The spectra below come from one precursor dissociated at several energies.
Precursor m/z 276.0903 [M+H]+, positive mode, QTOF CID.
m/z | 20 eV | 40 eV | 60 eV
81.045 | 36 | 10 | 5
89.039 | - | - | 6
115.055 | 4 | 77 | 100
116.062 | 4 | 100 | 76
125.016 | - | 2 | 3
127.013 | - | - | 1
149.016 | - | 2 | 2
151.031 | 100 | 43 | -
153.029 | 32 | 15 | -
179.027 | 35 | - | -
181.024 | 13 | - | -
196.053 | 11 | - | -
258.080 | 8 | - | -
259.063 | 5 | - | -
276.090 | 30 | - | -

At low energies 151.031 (C9H8Cl+) dominates the spectrum; 115.055 (C9H7+) does so at high energies.
Which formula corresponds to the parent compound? C14H14ClN3O. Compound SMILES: O=C(NCc1cc[nH]n1)C1(c2cccc(Cl)c2)CC1.
